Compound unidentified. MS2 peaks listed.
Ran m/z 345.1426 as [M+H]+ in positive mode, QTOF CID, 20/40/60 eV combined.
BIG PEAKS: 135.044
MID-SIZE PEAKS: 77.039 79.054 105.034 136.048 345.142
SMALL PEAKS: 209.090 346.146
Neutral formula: C16H19F3N2O3
Functional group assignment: lactam, tertiary amine, benzene ring, trifluoromethyl
Predicted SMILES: C1CN(CC(F)(F)F)C(=O)C1N(CC)Cc1cccc2c1OCO2
